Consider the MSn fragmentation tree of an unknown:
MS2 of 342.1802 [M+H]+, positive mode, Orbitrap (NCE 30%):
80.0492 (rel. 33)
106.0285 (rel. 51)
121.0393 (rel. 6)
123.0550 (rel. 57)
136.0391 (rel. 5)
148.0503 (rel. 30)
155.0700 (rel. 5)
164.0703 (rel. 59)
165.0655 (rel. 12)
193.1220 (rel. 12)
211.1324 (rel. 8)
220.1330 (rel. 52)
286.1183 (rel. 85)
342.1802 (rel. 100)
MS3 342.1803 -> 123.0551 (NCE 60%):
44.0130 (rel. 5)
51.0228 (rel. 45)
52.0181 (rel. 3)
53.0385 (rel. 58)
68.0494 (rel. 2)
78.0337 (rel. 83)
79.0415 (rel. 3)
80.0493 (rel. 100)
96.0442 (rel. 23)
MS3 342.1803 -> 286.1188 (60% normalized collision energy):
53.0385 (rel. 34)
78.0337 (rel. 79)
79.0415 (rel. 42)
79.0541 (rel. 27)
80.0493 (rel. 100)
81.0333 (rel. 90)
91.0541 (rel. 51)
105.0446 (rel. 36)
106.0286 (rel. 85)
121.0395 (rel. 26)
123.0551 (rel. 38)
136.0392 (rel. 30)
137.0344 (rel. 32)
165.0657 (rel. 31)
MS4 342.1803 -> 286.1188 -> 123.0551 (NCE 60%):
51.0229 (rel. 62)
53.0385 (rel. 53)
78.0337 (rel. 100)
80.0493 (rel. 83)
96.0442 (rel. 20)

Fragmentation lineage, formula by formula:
C19H24N3O3+ -(C13H17NO2)-> C6H7N2O+
C19H24N3O3+ -(C4H8)-> C15H16N3O3+ -(C9H9NO2)-> C6H7N2O+
- Provide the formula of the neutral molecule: C19H23N3O3
- What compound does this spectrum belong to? N'-(4-butoxy-3-ethoxybenzylidene)nicotinohydrazide
- SMILES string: CCCCOc1ccc(C=NNC(=O)c2cccnc2)cc1OCC
